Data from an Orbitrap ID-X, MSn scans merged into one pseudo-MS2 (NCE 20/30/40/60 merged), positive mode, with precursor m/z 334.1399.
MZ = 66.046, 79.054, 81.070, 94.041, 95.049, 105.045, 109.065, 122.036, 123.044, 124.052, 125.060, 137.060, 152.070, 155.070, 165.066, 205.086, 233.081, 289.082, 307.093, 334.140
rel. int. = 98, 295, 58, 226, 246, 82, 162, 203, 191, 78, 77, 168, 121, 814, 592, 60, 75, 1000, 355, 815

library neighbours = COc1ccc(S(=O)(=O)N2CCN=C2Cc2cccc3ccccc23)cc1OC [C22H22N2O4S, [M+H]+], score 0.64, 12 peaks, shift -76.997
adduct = [M+H]+
neutral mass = 333.1325
formula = C16H19N3O5
precursor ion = C16H20N3O5+
smiles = CCNC(=O)c1nn(-c2ccc(OC)c(OC)c2)c(OC)cc1=O
name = 1-(3,4-DIMETHOXYPHENYL)-N-ETHYL-6-METHOXY-4-OXO-1,4-DIHYDROPYRIDAZINE-3-CARBOXAMIDE
